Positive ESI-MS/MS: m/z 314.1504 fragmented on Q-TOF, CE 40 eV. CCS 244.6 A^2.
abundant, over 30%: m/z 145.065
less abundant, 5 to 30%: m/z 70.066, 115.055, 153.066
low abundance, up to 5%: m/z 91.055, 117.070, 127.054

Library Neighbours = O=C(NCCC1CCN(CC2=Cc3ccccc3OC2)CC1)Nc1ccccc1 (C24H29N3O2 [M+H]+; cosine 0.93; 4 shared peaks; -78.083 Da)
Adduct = [M+H]+
Candidate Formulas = C9H21ClFN7O2 (+0.6 ppm), C10H19N9OS (-0.7 ppm), C17H19N3O3 (+1.5 ppm); 34 CHNOPSFCl formulas within 10 ppm
Formula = C17H19N3O3
Precursor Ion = C17H20N3O3+
Fragments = 145.065 C10H9O+; 115.055 C9H7+; 70.066 C4H8N+
Groups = lactam; urea; benzene ring; furan
Smiles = C1(=O)CN(C(=O)NCc2oc3ccccc3c2C)CN1C1CC1
